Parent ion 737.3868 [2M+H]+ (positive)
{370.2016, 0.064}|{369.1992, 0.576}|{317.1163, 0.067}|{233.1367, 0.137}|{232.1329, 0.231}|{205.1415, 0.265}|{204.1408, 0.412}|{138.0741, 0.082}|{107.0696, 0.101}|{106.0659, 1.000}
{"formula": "C19H26F2N2O3", "fragments": "232.1329 C14H18NO2+, 138.0741 C5H10F2NO+", "groups": "amide; benzene ring", "smiles": "CC(C)(C)CC(=O)Nc1ccc(CC(=O)N2CCOCC(F)(F)C2)cc1", "instrument": "Bruker timsTOF Pro 2", "collision_energy": "60 eV", "ccs": "275.0"}
